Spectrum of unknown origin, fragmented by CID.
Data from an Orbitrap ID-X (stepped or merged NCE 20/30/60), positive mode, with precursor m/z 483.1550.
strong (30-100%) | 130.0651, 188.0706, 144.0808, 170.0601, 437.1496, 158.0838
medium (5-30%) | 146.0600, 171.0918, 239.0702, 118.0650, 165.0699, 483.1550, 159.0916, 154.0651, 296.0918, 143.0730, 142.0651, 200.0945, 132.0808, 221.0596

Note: [M+H]+ assumed; M = 483.1550 - 1.0073 = 482.1477 Da.
5 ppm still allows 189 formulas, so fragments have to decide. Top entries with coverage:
C28H22N2O6 -0.1 ppm, 100%
C26H24F2N2O3S +0.3 ppm, 100%
C18H20F2N8O6 +0.7 ppm, 100%
Candidate C28H22N2O6 preferred (-0.1 ppm, RDBE 19); candidates such as C18H20F2N8O6 achieve the same coverage only with more heteroatom kinds.
My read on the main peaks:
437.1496 C27H21N2O4+, loss of formic acid (or H2O + CO) (CH2O2)
188.0706 C11H10NO2+, loss of C17H13NO4
171.0918 C11H11N2+, loss of C17H12O6
170.0601 C11H8NO+, loss of C17H15NO5
158.0838 C10H10N2+, loss of C18H13O6
144.0808 C10H10N+, loss of C18H13NO6
130.0651 C9H8N+, loss of C19H15NO6; indolylmethyl (quinolinium)
Annotation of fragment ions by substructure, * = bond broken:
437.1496 *C(Cc1c[nH]c2ccccc12)NC(=O)COc1ccc2c(-c3ccccc3)cc(=O)oc2c1
188.0706 *C(Cc1c[nH]c2ccccc12)C(=O)O
170.0601 *C(=O)C(*)Cc1c[nH]c2ccccc12
158.0838 *NC(*)Cc1c[nH]c2ccccc12
Solution: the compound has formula C28H22N2O6 and SMILES c1ccc2[nH]cc(CC(NC(=O)COc3ccc4c(-c5ccccc5)cc(=O)oc4c3)C(=O)O)c2c1.
